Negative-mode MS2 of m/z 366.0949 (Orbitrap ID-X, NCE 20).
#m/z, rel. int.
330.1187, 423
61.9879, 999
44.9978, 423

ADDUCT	[M+Cl]-
NEUTRAL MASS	331.1256
FORMULA	C13H16F3N5O2
FRAGMENTS	330.1187 C13H15F3N5O2-
SMILES	COC(C(=O)NCc1cc(C(F)(F)F)nn1C)c1cnn(C)c1
